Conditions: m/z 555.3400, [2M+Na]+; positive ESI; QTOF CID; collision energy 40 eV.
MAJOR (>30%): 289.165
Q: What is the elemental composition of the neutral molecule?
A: C13H22N4O2
